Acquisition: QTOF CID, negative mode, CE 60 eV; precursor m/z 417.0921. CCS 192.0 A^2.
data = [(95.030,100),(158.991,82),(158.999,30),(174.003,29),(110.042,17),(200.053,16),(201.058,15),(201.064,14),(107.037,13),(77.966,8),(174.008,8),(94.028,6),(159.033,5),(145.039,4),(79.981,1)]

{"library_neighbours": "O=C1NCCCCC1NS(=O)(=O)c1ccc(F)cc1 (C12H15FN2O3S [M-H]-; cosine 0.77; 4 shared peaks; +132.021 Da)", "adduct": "[M-H]-", "candidate_formulas": "C20H19FN2O5S (-1.2 ppm), C16H12F6N6O (+4.1 ppm), C13H28ClN4O3PS2 (-8.4 ppm), C15H19FN4O7S (+8.4 ppm), C13H20F2N2O11 (-9.9 ppm); 255 CHNOPSFCl formulas within 10 ppm", "formula": "C20H19FN2O5S", "precursor_ion": "C20H18FN2O5S-", "fragments": "174.003 C6H5FNO2S-; 95.030 C6H4F-; 94.028 C5H4NO-", "smiles": "COc1ccccc1N(CC(=O)NCc1ccco1)S(=O)(=O)c1ccc(F)cc1", "name": "N-[(furan-2-yl)methyl]-2-[N-(2-methoxyphenyl)-4-fluorobenzenesulfonamido]acetamide"}
